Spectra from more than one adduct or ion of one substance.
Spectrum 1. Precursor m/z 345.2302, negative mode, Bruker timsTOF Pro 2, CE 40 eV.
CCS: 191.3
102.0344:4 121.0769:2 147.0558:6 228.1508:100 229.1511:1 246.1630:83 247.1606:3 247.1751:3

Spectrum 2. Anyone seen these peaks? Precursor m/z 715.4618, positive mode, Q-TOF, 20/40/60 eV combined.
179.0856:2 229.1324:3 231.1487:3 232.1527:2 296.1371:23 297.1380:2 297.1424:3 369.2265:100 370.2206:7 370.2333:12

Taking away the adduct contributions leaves 346.2375 from 345.2302 as [M-H]-; 346.2363 from 715.4618 as [2M+Na]+.
formula	C19H30N4O2
fragments	from the [M-H]- precursor, 228.1508 C14H18N3-, 147.0558 C8H7N2O-, 102.0344 C7H4N-
name	1-(2-{[2-(azepan-1-yl)phenyl]amino}acetyl)-3-(2-methylpropyl)urea
smiles	CC(C)CNC(=O)NC(=O)CNc1ccccc1N1CCCCCC1
